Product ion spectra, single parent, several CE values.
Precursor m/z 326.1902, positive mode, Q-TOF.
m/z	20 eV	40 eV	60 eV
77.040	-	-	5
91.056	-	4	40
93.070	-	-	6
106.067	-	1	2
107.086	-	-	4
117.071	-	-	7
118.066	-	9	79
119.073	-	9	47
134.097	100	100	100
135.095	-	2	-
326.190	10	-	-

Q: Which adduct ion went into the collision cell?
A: [M+H]+
Q: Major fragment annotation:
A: 134.097 C9H12N+, 119.073 C8H9N+, 118.066 C8H8N+, 91.056 C7H7+
Q: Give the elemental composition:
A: C16H27N3O2S
Q: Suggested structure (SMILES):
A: C(c1ccccc1N(C)C)N1CCC(N(C)S(C)(=O)=O)CC1
Q: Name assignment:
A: N-(1-{[2-(dimethylamino)phenyl]methyl}piperidin-4-yl)-N-methylmethanesulfonamide
